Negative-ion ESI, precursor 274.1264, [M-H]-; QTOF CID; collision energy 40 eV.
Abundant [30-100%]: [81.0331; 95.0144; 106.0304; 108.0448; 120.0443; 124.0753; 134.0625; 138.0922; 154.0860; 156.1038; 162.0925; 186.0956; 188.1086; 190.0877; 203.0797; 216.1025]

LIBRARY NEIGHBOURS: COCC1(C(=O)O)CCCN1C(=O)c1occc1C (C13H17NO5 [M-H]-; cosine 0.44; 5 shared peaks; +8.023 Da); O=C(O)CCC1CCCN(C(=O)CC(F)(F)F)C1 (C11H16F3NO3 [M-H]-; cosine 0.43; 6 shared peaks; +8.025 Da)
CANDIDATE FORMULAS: C13H19F2NO3 (+1.4 ppm), C8H20ClF2N5O (+4.5 ppm), C16H18FNO2 (+5.5 ppm); 15 CHNOPSFCl formulas within 10 ppm
FORMULA: C13H19F2NO3
SMILES: CC1C(C(=O)N2CCCC(CCC(=O)O)C2)C1(F)F
